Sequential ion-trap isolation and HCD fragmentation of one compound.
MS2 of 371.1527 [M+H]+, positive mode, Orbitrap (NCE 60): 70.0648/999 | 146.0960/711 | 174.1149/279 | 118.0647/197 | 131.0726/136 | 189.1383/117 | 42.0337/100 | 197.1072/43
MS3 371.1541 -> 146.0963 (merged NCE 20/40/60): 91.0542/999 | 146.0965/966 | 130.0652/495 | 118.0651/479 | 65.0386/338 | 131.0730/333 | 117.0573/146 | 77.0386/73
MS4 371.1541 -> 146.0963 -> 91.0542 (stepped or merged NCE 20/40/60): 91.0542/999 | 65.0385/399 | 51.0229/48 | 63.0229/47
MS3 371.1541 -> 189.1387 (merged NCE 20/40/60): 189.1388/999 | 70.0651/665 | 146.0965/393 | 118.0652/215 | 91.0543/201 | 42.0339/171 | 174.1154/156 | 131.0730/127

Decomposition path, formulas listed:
C19H23N4O2S+ -(C9H11N3O2S)-> C10H12N+ -(C3H5N)-> C7H7+
C19H23N4O2S+ -(C7H6N2O2S)-> C12H17N2+
Formula: C19H22N4O2S
Smiles: Cc1ccccc1N1CCN(CC2=NS(=O)(=O)c3ccccc3N2)CC1
